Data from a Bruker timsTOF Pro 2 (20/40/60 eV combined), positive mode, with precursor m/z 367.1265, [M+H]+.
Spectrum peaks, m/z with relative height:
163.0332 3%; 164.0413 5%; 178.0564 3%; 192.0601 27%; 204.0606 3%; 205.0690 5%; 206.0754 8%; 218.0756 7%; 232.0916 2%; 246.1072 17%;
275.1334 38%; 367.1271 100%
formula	C16H22N4O2S2
name	2-(1-{6-ethylthieno[2,3-d]pyrimidin-4-yl}piperidin-4-yl)-1lambda6,2-thiazolidine-1,1-dione
smiles	CCc1cc2c(N3CCC(N4CCCS4(=O)=O)CC3)ncnc2s1
